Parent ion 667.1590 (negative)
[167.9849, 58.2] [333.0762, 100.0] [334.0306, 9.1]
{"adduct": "[2M-H]-", "formula": "C11H13F3N6OS", "fragments": "167.9849 C3HF3N3S-", "smiles": "CC(C)Cn1cc(NC(=O)Nc2nnc(C(F)(F)F)s2)cn1", "name": "3-[1-(2-methylpropyl)-1H-pyrazol-4-yl]-1-[5-(trifluoromethyl)-1,3,4-thiadiazol-2-yl]urea", "instrument": "Bruker timsTOF Pro 2", "collision_energy": "stepped 20/40/60 eV", "ccs": "256.0"}
